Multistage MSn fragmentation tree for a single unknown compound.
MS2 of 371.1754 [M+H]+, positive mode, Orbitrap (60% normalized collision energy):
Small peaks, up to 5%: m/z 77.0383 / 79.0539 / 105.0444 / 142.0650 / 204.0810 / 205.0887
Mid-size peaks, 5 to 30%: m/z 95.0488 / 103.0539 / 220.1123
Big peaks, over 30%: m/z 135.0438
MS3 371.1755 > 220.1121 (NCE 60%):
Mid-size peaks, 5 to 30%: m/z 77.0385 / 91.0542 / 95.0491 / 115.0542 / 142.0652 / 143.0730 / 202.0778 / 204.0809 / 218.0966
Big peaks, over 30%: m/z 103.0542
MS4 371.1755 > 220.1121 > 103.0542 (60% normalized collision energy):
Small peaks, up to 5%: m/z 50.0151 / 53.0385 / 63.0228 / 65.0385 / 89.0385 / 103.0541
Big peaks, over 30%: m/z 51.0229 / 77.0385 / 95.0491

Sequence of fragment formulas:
C24H23N2O2+ -(C8H9NO2)-> C16H14N+ -(C8H7N)-> C8H7+
Formula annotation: C24H22N2O2. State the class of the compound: Organoheterocyclic compounds / Indoles and derivatives. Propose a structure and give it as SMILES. COc1ccccc1C(=O)NCC(c1ccccc1)c1c[nH]c2ccccc12.
